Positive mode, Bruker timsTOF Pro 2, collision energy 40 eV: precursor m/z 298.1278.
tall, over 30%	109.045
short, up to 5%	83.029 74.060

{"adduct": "[M+H]+", "formula": "C15H20FNO2S", "fragments": "109.045 C7H6F+; 74.060 C3H8NO+", "groups": "amide, benzene ring, aryl fluoride", "smiles": "O=C(NC1CCCC1)C(C)S(=O)Cc1ccc(F)cc1"}
